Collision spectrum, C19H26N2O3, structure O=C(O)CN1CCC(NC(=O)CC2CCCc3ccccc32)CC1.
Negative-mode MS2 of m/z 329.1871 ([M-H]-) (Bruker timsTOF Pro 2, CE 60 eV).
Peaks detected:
96.0471 80 C5H6NO-
115.0542 155 C9H7-
141.0702 161 C11H9-
143.0501 999 C10H7O-
143.0606 174
143.0877 167 C11H11-
145.1025 43 C11H13-
155.1173 190 C8H15N2O-
157.0981 498 C7H13N2O2-
171.0817 122 C12H11O-
228.1374 80 C15H18NO-
239.1180 152 C15H15N2O-
239.1541 21 C16H19N2-
283.1830 29 C18H23N2O-
Collision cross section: 181.7
